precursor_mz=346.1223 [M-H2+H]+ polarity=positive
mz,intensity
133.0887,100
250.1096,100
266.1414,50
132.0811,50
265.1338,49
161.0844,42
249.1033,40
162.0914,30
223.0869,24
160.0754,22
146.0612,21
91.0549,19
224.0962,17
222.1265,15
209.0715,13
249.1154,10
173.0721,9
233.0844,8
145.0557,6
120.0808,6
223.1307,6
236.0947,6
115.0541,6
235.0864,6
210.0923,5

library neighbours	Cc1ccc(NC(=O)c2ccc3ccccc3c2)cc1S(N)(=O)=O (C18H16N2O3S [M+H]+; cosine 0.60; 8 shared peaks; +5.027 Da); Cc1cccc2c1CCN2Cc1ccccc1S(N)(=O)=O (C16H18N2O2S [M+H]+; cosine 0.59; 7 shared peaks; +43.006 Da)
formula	C17H21N3O3S
smiles	Cc1c(C(=O)Nc2ccc(CS(N)(=O)=O)cc2)cc(C)n1C1CC1
name	1-cyclopropyl-2,5-dimethyl-N-[4-(sulfamoylmethyl)phenyl]-1H-pyrrole-3-carboxamide
instrument	Bruker timsTOF Pro 2
collision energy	40 eV
ccs	172.7
